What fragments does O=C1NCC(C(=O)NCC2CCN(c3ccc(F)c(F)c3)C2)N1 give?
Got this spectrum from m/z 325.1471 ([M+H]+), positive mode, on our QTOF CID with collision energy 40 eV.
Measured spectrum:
85.0405; I=0.28 [C3H5N2O+]
142.0470; I=1.00 [C7H6F2N+]
167.0824; I=0.10 [C8H11N2O2+]
168.0629; I=0.09 [C9H8F2N+]
194.0787; I=0.93 [C11H10F2N+]
196.0941; I=0.78 [C11H12F2N+]
239.0996; I=0.58 [C12H13F2N2O+]
296.1215; I=0.53 [C14H16F2N3O2+]
Ion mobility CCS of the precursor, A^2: 174.1
